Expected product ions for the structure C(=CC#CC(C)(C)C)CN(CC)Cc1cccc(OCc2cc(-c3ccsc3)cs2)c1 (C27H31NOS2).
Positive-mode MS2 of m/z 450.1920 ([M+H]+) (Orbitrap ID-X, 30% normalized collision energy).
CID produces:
high, above 30% of base peak: 93.0696, 178.9986
mid, 5-30%: 79.0539, 91.0539, 105.0696, 121.1009, 193.0143, 251.0533, 328.0838
low, below 5%: 77.0383, 95.0489, 119.0854, 123.0802, 128.9825, 190.9987, 202.9986
